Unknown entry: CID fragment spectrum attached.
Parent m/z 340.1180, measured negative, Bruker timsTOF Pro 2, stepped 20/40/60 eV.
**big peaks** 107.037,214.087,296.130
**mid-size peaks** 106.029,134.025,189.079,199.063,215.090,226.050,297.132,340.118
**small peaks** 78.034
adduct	[M-H]-
formula	C19H19NO5
smiles	COc1ccccc1Oc1ccc(NC(=O)C2(C(=O)O)CC2C)cc1
